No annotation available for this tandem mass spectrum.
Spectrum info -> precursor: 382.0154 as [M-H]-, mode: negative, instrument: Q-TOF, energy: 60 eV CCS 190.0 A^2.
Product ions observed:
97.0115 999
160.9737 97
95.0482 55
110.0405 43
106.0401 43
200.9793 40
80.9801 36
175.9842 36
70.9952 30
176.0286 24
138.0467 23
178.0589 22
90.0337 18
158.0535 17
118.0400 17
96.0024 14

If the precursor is [M-H]-, then M = 382.0154 + 1.0073 = 383.0227 Da.
Within 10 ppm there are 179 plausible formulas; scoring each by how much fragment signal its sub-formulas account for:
C10H12ClF5N3O3P +0.5 ppm, 100%
C9H9Cl2F2N9O2 +0.6 ppm, 100%
C11H15Cl2N5O4S +1.3 ppm, 100%
C12H12F3N3O4S2 +1.4 ppm, 100%
C11H11F2N3O8S -2.1 ppm, 100%
In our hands C12H12F3N3O4S2 and C9H9Cl2F2N9O2 covered the product ions equally; we went with C12H12F3N3O4S2 (+1.4 ppm, RDBE 7).
Assign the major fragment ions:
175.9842 C5H6NO2S2-, loss of C7H5F3N2O2
160.9737 C5H5O2S2-, loss of C7H6F3N3O2
106.0401 C5H4N3-, loss of C7H7F3O4S2
97.0115 C5H5S-, loss of C7H6F3N3O4S
80.9801 C4HS-, loss of C8H10F3N3O4S
Fragment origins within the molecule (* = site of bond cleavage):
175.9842 *NS(=O)(=O)c1cc(C)c(*)s1
160.9737 *c1sc(S(*)(=O)=O)cc1C
106.0401 *Cn1nc(N*)cc1C
97.0115 *c1cc(C)c(*)s1
Verdict: Cc1cc(S(=O)(=O)Nc2cc(C)n(CC(F)(F)F)n2)sc1C(=O)O (formula C12H12F3N3O4S2).
